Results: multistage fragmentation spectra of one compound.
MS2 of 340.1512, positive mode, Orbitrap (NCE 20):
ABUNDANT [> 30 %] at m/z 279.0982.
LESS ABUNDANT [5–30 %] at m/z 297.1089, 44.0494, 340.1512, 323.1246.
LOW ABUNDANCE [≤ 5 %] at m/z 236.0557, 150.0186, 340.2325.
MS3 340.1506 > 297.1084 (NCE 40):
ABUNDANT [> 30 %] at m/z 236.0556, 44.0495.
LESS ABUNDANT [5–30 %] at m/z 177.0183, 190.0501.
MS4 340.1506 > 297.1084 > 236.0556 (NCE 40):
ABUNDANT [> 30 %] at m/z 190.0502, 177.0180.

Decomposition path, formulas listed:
C15H22N3O6+ -(C2H5N)-> C13H17N2O6+ -(C2H7NO)-> C11H10NO5+
Question: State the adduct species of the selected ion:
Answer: [M+H]+
Question: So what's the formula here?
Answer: C15H21N3O6
Question: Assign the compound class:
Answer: Benzoic acids and derivatives
Question: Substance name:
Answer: LM 22A4
Question: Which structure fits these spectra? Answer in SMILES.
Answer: O=C(NCCO)c1cc(C(=O)NCCO)cc(C(=O)NCCO)c1
